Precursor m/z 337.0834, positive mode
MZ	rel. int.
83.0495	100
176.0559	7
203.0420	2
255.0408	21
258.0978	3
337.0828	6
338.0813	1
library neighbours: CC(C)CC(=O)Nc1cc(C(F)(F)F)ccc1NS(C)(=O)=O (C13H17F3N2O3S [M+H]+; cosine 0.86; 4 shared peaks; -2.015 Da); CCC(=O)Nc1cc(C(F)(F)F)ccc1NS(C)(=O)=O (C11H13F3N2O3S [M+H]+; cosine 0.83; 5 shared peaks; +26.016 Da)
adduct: [M+H]+
formula: C13H15F3N2O3S
precursor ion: C13H16F3N2O3S+
fragments: 258.0978 C12H13F3N2O+, 255.0408 C8H10F3N2O2S+, 83.0495 C5H7O+
groups: amide, aniline nitrogen, sulfonamide, benzene ring, trifluoromethyl
smiles: S(C)(=O)(=O)Nc1ccc(C(F)(F)F)cc1NC(=O)C1CCC1
instrument: Bruker timsTOF Pro 2
collision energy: 20 eV
ccs: 172.0
